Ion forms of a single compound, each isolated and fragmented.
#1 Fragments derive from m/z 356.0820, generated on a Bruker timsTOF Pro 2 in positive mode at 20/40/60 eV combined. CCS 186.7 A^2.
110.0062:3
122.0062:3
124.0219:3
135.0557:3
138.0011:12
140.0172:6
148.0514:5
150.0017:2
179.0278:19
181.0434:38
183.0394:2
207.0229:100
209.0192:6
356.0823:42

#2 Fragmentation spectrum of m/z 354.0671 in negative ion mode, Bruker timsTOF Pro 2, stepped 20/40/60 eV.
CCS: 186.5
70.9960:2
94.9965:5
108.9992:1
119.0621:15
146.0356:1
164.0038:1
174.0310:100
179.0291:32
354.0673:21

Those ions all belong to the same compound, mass 355.0747 from 356.0820 as [M+H]+, 355.0744 from 354.0671 as [M-H]-.
Question: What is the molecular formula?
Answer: C16H13N5O3S
Question: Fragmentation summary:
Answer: from the [M+H]+ precursor, 207.0229 C9H7N2O2S+, 181.0434 C8H9N2OS+, 179.0278 C8H7N2OS+, 148.0514 C7H6N3O+
Question: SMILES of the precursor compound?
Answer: Cc1c(C(=O)Nc2ccc3[nH]c(=O)[nH]c3c2)sc2ncn(C)c(=O)c12
